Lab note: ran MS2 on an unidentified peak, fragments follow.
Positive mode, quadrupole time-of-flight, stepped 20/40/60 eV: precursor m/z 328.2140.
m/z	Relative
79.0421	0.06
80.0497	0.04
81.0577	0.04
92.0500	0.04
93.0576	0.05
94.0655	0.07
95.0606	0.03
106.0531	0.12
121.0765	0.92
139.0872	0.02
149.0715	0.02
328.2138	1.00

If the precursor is [M+H]+, then M = 328.2140 - 1.0073 = 327.2067 Da.
A 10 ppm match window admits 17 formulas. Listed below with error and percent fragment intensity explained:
C15H26FN5O2 -1.0 ppm, 100%
C18H25N5O +2.5 ppm, 100%
C16H30N3O2P -2.6 ppm, 100%
C17H30ClN3O -3.1 ppm, 98%
C15H29N5OS -7.8 ppm, 100%
Tie-break: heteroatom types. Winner C18H25N5O (+2.5 ppm, RDBE 9); runner-up C15H26FN5O2 needs more element kinds.
Subformula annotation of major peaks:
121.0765 C7H9N2+, loss of C11H17N3O
106.0531 C6H6N2+, loss of C12H20N3O
94.0655 C6H8N+, loss of C12H18N4O
93.0576 C6H7N+, loss of C12H19N4O
92.0500 C6H6N+, loss of C12H20N4O
81.0577 C5H7N+, loss of C13H19N4O
80.0497 C5H6N+, loss of C13H20N4O
79.0421 C5H5N+, loss of C13H21N4O
Solution: 2-[4-(1-ethyl-1H-pyrazol-4-yl)piperidine-1-carbonyl]-N,N-dimethylpyridin-4-amine (C18H25N5O), SMILES N1(C(=O)c2cc(N(C)C)ccn2)CCC(c2cnn(CC)c2)CC1.
